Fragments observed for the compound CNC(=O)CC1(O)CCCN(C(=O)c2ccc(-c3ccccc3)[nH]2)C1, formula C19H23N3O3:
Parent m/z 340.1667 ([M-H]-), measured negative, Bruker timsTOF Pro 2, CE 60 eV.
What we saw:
Big peaks, > 30 %: m/z 141.0582, 142.0664
Mid-size peaks, 5–30 %: m/z 140.0502, 170.0614, 267.1136
Small peaks, ≤ 5 %: m/z 115.0555, 167.0608, 169.0521
Collision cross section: 179.0
